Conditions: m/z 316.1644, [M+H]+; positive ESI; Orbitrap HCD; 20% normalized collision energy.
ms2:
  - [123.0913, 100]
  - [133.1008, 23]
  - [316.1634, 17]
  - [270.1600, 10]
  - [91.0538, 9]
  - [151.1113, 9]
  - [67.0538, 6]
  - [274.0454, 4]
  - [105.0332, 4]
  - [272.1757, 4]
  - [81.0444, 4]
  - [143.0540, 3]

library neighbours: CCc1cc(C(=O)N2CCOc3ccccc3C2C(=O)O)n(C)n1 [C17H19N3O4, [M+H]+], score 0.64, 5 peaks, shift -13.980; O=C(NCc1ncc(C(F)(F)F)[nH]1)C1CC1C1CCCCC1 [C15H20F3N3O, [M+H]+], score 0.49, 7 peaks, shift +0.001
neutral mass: 315.1583
formula: C17H21N3O3
precursor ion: C17H22N3O3+
fragments: 272.1757 C16H22N3O+; 270.1600 C16H20N3O+; 123.0913 C7H11N2+; 105.0332 C7H5O+; 91.0538 C7H7+; 81.0444 C4H5N2+; 67.0538 C5H7+
neutral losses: CO2 (carbon dioxide) to 272.1757; CH2O2 (formic acid (or H2O + CO)) to 270.1600
diagnostic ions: 91.0538 = benzyl/tropylium
rdbe: 9
smiles: CC(C)n1ccc(CN2CCOc3ccccc3C2C(=O)O)n1
